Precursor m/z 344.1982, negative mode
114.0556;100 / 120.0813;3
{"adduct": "[M-H]-", "candidate_formulas": "C19H27N3O3 (+0.7 ppm), C12H27N9OS (-1.3 ppm), C14H30F3N3OS (-2.0 ppm); 27 CHNOPSFCl formulas within 10 ppm", "formula": "C19H27N3O3", "fragments": "120.0813 C8H10N-, 114.0556 C5H8NO2-", "smiles": "Cc1cccc(N2CCN(CCC(=O)N3CCCC3C(=O)O)CC2)c1", "instrument": "Bruker timsTOF Pro 2", "collision_energy": "40 eV", "ccs": "194.5"}
